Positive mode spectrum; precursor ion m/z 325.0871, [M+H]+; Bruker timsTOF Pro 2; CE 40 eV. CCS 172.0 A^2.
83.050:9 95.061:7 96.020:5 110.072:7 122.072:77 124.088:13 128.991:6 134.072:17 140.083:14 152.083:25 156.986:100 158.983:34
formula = C14H14ClFN4O2
fragments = 156.986 C7H3ClFO+, 128.991 C6H3ClF+, 83.050 C5H7O+
groups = amide, benzene ring, aryl fluoride, aryl chloride
smiles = O=C(NCC1CCOC1c1ncn[nH]1)c1cccc(Cl)c1F
